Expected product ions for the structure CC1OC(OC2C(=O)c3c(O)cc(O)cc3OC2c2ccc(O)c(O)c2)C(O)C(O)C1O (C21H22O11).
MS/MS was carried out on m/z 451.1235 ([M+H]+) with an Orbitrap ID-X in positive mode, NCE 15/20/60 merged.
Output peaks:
mz,intensity,formula
57.0333,17,C3H5O+
71.0489,92,C4H7O+
85.0281,100,C4H5O2+
123.0440,20,C7H7O2+
129.0544,61,C6H9O3+
153.0182,20,C7H5O4+
305.0664,39,C15H13O7+
